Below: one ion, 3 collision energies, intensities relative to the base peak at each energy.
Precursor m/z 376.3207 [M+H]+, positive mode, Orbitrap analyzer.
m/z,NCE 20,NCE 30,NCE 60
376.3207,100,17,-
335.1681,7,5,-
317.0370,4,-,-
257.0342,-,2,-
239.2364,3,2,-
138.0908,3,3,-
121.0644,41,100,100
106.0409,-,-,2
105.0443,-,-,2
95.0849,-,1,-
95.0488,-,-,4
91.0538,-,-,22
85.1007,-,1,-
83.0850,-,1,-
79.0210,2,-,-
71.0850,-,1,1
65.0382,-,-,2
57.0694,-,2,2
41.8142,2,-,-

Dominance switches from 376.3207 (C24H42NO2+) to 121.0644 (C8H9O+) across the collision energy range.
1. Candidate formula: C24H41NO2
2. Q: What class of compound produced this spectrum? Phenol ethers
3. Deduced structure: CCCCCCCCCCCCCCCC(=O)NCc1cccc(OC)c1
4. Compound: N-(3-Methoxybenzyl)palmitamide
